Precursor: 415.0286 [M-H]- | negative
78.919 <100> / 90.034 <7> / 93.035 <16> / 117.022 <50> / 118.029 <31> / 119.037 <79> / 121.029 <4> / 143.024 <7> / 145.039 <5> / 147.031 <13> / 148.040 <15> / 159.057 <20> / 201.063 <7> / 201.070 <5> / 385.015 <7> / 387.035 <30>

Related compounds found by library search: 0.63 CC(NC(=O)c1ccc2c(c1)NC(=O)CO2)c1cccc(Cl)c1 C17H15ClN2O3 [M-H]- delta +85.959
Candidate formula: C19H17BrN2O4
List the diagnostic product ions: 78.919 = bromide
Annotated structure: c1cc(Br)ccc1C1CN(C(=O)c2ccc3c(c2)NC(=O)CO3)CCO1
Instrument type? Bruker timsTOF Pro 2
Energy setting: 60 eV
CCS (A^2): 194.2
